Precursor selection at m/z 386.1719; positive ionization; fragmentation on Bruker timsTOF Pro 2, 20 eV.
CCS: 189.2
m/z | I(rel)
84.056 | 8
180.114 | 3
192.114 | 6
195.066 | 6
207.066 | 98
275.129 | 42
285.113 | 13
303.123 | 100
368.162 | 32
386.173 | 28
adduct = [M+H]+
formula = C20H23N3O5
smiles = O1Cc2c(C)c(OC)c(CC=C(C)CCC(=O)Nc3cn[nH]c3)c(O)c2C1=O
